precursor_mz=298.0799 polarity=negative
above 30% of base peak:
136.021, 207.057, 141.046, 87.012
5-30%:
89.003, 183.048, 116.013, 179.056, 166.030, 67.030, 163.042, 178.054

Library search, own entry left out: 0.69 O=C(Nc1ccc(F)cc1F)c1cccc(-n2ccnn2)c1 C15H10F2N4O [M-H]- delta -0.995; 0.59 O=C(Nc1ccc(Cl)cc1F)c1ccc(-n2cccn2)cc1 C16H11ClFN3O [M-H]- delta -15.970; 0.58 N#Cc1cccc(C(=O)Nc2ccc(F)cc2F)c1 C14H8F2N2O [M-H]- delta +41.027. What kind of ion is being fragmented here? [M-H]-. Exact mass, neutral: 299.0870. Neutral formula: C16H11F2N3O. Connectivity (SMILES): O=C(Nc1ccc(F)cc1F)c1cccc(-n2cccn2)c1. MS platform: Bruker timsTOF Pro 2. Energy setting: 60 eV. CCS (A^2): 167.5.
